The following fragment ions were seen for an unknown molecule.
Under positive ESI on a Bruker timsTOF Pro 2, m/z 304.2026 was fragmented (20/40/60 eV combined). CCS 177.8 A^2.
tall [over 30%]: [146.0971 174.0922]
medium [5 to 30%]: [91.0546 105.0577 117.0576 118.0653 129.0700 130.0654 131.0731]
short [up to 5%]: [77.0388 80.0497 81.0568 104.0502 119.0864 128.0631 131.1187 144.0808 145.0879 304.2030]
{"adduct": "[M+H]+", "precursor_ion": "C17H26N3O2+", "fragments": "174.0922 C11H12NO+, 146.0971 C10H12N+, 131.0731 C9H9N+", "formula": "C17H25N3O2", "rdbe": "7", "smiles": "O=C(c1cc(C2CC2)[nH]c1C1CC1)N1CC(O)C(N(C)C)C1", "name": "(3S,4S)-1-(2,5-dicyclopropyl-1H-pyrrole-3-carbonyl)-4-(dimethylamino)pyrrolidin-3-ol"}
